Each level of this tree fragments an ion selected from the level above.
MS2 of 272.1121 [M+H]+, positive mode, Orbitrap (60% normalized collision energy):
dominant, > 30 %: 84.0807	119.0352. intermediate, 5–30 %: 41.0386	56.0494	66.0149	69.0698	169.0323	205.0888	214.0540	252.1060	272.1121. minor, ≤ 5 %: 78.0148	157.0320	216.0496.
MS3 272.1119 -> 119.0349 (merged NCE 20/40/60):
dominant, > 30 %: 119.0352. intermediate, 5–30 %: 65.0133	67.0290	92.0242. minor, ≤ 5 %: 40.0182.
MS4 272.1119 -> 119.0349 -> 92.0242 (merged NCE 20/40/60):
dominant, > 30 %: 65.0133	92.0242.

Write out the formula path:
C11H13F3N5+ -(C6H10F3N)-> C5H3N4+ -(CHN)-> C4H2N3+
1. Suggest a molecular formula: C11H12F3N5
2. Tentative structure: FC(F)(F)c1nc(N2CCCCC2)c2[nH]cnc2n1
